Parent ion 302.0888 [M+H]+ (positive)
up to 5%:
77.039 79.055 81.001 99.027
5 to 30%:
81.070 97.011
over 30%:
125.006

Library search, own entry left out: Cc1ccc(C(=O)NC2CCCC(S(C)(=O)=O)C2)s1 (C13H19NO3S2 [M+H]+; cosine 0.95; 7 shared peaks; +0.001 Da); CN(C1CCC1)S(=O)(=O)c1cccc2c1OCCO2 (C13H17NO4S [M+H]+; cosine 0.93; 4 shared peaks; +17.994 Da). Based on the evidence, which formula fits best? C13H19NO3S2. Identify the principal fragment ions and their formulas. 125.006 C6H5OS+; 97.011 C5H5S+; 81.070 C6H9+. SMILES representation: Cc1ccsc1C(=O)NC1CCCC(S(C)(=O)=O)C1. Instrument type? Bruker timsTOF Pro 2. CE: 60 eV. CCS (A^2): 165.3.
